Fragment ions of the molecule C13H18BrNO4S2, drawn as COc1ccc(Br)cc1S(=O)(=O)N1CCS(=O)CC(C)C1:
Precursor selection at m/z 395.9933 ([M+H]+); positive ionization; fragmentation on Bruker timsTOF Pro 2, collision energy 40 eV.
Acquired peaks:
INTENSE (over 30%): m/z 248.9223 [C7H6BrO3S+] 77.0060 [C2H5OS+] 84.0810 [C5H10N+] 87.0269 [C4H7S+] 104.0292 [C4H8OS+] 154.9483 101.0436 [C5H9S+]
MODERATE (5 to 30%): m/z 77.0385 [C6H5+]
CCS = 174.8
